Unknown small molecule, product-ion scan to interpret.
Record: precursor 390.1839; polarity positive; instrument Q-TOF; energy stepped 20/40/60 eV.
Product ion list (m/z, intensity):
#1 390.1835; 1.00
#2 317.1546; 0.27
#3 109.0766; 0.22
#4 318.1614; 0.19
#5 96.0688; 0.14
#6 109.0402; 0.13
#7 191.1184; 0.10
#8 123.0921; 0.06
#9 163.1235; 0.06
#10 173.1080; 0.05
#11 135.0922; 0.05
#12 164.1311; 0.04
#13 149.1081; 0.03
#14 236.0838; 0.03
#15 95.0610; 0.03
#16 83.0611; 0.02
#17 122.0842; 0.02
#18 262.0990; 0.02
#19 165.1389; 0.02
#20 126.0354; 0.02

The [M+H]+ assignment implies a neutral mass of 390.1839 - 1.0073 = 389.1766 Da.
91 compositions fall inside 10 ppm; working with C20H24FN3O4 (+4.0 ppm; RDBE 10).
With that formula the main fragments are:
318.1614 C17H21FN3O2+, loss of C3H4O2
236.0838 C11H11FN3O2+, loss of C9H14O2
191.1184 C11H15N2O+, loss of C9H10FNO3
164.1311 C10H16N2+, loss of C10H9FNO4
163.1235 C10H15N2+, loss of C10H10FNO4
135.0922 C8H11N2+, loss of C12H14FNO4
123.0921 C7H11N2+, loss of C13H14FNO4
109.0766 C6H9N2+, loss of C14H16FNO4
96.0688 C5H8N2+, loss of C15H17FNO4
Annotation: CC(Oc1ccc(NC(=O)c2cn(C)nc2C2CCCCC2)cc1F)C(=O)O, C20H24FN3O4
